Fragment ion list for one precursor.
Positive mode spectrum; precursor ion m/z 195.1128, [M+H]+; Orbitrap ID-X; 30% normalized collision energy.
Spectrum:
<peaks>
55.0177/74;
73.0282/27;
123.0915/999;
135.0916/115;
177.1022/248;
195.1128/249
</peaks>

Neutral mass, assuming [M+H]+: 195.1128 - 1.0073 = 194.1055 Da.
2 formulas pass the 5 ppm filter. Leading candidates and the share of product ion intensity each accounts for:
C10H14N2O2 0.0 ppm, 100%
C5H15ClN6 +4.4 ppm, 0%
Since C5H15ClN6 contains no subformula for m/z 123.0915, and C10H14N2O2 yields C7H11N2+, the latter is preferred.
C10H14N2O2 explains the most fragment signal, so it is taken as the formula (0.0 ppm, 5 rings plus double bonds).
Going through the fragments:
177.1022 C10H13N2O+, loss of water (H2O)
135.0916 C8H11N2+, loss of acetic acid (C2H4O2)
123.0915 C7H11N2+, loss of C3H4O2
55.0177 C3H3O+, loss of C7H12N2O
Fragment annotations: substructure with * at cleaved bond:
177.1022 *C(=O)CCn1ncc2c1CCCC2
135.0916 *Cn1ncc2c1CCCC2
123.0915 *n1ncc2c1CCCC2
55.0177 *CCC(*)=O
Best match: O=C(O)CCn1ncc2c1CCCC2 [C10H14N2O2]
